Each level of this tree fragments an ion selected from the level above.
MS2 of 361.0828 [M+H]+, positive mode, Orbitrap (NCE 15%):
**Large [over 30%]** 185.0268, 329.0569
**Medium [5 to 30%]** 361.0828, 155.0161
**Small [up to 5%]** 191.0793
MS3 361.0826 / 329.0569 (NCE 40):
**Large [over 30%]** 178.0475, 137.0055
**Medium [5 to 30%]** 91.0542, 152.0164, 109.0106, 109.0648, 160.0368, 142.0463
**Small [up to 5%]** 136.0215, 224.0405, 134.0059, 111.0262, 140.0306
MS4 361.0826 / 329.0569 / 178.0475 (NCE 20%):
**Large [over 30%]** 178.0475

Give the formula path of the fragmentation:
C15H16F3N2O3S+, minus CH4O gives C14H12F3N2O2S+
Elemental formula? C15H15F3N2O3S. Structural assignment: COCc1ccccc1S(=O)(=O)NCc1cccc(C(F)(F)F)n1.
